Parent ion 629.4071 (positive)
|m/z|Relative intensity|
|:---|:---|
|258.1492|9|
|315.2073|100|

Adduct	[2M+H]+
Formula	C19H26N2O2
Smiles	CC1(C)CCC(C(=O)Nc2ccc(C(=O)NC3CC3)cc2)CC1
Instrument	Bruker timsTOF Pro 2
Collision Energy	20 eV
Ccs	267.2
